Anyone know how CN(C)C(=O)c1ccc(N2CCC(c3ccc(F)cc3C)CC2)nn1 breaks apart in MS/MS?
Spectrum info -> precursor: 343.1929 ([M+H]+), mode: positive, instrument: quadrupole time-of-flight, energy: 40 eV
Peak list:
HIGH (30-100%):
270.129 / 298.135 [C17H17FN3O+] / 343.193 [C19H24FN4O+]
MID (5-30%):
135.061 [C9H8F+] / 106.065 / 163.092 [C11H12F+] / 123.061 [C8H8F+] / 149.076 [C10H10F+] / 242.135 / 179.092 [C8H11N4O+] / 72.045 [C3H6NO+] / 159.061 [C11H8F+] / 188.088 / 214.103 / 80.050 [C5H6N+] / 160.068 [C11H9F+]
Collision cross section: 191.1
